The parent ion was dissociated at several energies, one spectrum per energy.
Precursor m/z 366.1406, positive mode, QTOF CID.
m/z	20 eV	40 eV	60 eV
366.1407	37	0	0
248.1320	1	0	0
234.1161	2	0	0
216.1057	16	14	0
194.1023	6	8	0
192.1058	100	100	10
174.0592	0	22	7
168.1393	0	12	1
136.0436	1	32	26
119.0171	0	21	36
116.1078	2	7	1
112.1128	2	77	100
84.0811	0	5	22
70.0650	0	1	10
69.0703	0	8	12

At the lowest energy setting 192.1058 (C8H18NO2S+) is the base peak; at the highest, 112.1128 (C7H14N+) is.
adduct: [M+H]+
formula: C15H27NO5S2
smiles: CCCCN(C(=O)CS(=O)(=O)C1CCCC1)C1CCS(=O)(=O)C1
